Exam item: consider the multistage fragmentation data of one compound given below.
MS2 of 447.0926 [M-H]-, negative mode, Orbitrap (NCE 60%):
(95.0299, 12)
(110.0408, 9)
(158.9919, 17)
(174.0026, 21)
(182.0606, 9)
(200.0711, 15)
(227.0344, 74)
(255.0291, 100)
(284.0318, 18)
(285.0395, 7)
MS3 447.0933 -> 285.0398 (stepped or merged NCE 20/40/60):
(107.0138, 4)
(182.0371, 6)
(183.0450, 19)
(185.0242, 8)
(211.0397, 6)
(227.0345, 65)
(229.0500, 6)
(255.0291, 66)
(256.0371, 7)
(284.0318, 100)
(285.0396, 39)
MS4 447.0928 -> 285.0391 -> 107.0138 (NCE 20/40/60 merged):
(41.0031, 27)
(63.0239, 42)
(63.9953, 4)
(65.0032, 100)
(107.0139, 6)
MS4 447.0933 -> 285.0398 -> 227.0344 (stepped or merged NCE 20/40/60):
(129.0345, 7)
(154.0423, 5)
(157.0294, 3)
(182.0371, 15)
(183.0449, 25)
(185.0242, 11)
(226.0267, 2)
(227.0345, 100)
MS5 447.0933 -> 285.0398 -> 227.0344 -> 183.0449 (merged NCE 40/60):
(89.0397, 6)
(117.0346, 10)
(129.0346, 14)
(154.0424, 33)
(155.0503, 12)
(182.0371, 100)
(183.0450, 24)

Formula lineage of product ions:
C21H19O11- -(C6H10O5)-> C15H9O6- -(C9H6O4)-> C6H3O2-
C21H19O11- -(C6H10O5)-> C15H9O6- -(C2H2O2)-> C13H7O4- -(CO2)-> C12H7O2-
Formula: C21H20O11
Class: Flavonoid glycosides
Np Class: Shikimates and Phenylpropanoids > Flavonoids
Smiles: O=c1c(OC2OC(CO)C(O)C(O)C2O)c(-c2ccc(O)cc2)oc2cc(O)cc(O)c12
Name: Astragalin
Reported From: Camellia sinensis, Phaseolus vulgaris and 535 more
